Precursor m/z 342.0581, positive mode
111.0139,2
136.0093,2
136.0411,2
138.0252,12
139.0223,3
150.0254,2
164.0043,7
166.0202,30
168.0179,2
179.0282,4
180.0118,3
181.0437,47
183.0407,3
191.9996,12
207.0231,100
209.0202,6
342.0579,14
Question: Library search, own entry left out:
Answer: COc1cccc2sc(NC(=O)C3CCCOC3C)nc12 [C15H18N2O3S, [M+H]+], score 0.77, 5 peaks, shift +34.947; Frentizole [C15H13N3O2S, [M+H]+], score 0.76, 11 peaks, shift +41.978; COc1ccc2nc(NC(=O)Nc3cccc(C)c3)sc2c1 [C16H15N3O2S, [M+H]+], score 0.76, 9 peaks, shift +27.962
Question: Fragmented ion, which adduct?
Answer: [M+H]+
Question: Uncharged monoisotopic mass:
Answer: 341.0504
Question: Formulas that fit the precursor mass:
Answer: C13H15N3O4S2 (+1.2 ppm), C11H12N5O6P (-5.0 ppm), C14H16NO5PS (+6.3 ppm), C13H9F6NO3 (+6.3 ppm), C8H19ClF2N3O3PS (-9.7 ppm); 102 CHNOPSFCl formulas within 10 ppm
Question: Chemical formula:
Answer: C13H15N3O4S2
Question: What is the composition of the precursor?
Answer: C13H16N3O4S2+
Question: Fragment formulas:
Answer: 207.0231 C9H7N2O2S+; 181.0437 C8H9N2OS+; 166.0202 C7H6N2OS+
Question: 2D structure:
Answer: COc1ccc2nc(NC(=O)NC3CCS(=O)(=O)C3)sc2c1
Question: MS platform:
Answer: Bruker timsTOF Pro 2
Question: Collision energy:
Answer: 20/40/60 eV combined
Question: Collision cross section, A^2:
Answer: 177.2
